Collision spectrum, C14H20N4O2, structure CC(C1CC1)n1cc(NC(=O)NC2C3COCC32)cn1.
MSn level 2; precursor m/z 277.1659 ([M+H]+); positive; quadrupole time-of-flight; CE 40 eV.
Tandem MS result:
Ion m/z,Abundance,ion
69.071,0.12,C5H9+
70.066,0.29,C4H8N+
71.050,0.03,C4H7O+
82.041,0.04,C3H4N3+
82.066,0.02,C5H8N+
83.050,0.28,C5H7O+
96.057,0.03,
100.076,0.24,C5H10NO+
110.035,1.00,C4H4N3O+
122.035,0.03,C5H4N3O+
178.099,0.03,C9H12N3O+
209.105,0.03,C9H13N4O2+
